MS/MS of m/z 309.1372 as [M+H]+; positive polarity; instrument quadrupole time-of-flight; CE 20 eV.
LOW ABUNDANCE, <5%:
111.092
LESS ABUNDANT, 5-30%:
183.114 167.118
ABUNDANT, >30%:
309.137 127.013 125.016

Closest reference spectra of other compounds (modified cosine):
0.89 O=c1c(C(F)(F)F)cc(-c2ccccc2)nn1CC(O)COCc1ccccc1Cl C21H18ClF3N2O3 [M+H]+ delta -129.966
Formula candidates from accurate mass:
C16H21ClN2O2 (+2.5 ppm), C14H26ClO3P (-2.9 ppm), C10H21F4N2O2P (+7.3 ppm); 35 CHNOPSFCl formulas within 10 ppm
Neutral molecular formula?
C16H21ClN2O2
Fragmentation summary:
183.114 C9H15N2O2+, 167.118 C9H15N2O+, 125.016 C7H6Cl+
Functional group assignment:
alcohol, benzene ring, pyrazole, aryl chloride
Structure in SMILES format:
c1(C)c(C)nn(CC(O)COCc2ccc(Cl)cc2)c1C
